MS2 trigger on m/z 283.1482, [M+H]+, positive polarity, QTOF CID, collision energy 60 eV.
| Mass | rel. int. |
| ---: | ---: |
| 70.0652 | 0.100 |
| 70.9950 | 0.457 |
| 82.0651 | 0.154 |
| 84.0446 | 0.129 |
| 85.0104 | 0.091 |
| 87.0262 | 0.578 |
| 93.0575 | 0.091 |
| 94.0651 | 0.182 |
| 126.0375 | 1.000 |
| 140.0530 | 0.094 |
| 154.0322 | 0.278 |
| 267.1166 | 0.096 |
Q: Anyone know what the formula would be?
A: C14H22N2O2S
Q: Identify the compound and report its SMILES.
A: CC1CN(C(=O)c2sc(C(C)C)nc2C)CC(C)O1
Q: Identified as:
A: 2,6-dimethyl-4-[4-methyl-2-(propan-2-yl)-1,3-thiazole-5-carbonyl]morpholine
